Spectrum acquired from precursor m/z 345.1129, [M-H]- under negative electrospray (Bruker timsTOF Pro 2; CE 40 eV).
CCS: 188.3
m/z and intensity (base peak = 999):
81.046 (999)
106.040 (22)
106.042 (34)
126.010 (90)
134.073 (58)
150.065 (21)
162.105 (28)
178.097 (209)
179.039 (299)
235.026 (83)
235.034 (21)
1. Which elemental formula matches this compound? C17H19ClN4O2
2. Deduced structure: CCn1nc(C)cc1C(=O)NC1CCN(c2cccc(Cl)c2)C1=O
